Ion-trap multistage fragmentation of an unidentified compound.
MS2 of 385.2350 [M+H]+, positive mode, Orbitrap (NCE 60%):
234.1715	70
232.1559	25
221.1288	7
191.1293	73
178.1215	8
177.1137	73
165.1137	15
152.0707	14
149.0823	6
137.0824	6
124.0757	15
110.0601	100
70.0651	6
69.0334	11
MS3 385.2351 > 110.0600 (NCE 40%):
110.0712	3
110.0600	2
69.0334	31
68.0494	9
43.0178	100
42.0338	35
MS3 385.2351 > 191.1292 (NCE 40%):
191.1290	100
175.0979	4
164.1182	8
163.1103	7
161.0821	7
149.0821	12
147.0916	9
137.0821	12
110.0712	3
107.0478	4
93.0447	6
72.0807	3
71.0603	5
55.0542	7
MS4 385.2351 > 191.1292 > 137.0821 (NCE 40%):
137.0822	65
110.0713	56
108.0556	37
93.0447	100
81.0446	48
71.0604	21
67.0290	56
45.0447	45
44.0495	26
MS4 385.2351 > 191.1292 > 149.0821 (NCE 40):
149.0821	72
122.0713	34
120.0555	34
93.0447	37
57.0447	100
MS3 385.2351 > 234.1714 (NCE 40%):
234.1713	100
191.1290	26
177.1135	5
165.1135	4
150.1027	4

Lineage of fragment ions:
C20H29N6O2+ -(C14H21N5O)-> C6H8NO+
C20H29N6O2+ -(C10H14N2O2)-> C10H15N4+ -(C4H6)-> C6H9N4+
C20H29N6O2+ -(C10H14N2O2)-> C10H15N4+ -(C3H6)-> C7H9N4+
C20H29N6O2+ -(C8H9NO2)-> C12H20N5+
- Which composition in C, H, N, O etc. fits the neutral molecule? C20H28N6O2
- Output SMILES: CCC1CN2C=NC(N3CCN(C(=O)CCc4c(C)noc4C)CC3)=CC2=N1
- Molecule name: 3-(3,5-DIMETHYL-1,2-OXAZOL-4-YL)-1-(4-{2-ETHYL-2H,3H-IMIDAZO[1,2-C]PYRIMIDIN-7-YL}PIPERAZIN-1-YL)PROPAN-1-ONE
